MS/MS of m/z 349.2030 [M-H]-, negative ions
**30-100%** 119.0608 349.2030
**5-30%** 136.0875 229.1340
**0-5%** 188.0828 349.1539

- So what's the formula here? C21H26N4O
- Identify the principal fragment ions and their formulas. 229.1340 C14H17N2O-; 188.0828 C10H10N3O-; 136.0875 C7H10N3-; 119.0608 C7H7N2-
- Which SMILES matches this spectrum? O=C(NC1CCc2nc[nH]c2C1)NC1C2CCC1Cc1ccccc1C2
- MS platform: Orbitrap ID-X
- Energy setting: 20% (normalized)
